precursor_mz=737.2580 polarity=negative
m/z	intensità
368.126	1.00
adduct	[2M-H]-
neutral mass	369.1325
formula	C19H19N3O5
rdbe	12
instrument	Bruker timsTOF Pro 2
collision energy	40 eV
ccs	251.6
